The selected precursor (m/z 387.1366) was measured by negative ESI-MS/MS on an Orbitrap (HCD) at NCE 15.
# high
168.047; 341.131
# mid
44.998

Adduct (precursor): [M+HCOO]-
Monoisotopic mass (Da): 342.1380
Give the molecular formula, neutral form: C19H19FN2O3
Assign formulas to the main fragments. 341.131 C19H18FN2O3-; 168.047 C8H7FNO2-
Output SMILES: O=C(COc1ccc(F)cc1)NC1CCC(=O)NC1c1ccccc1
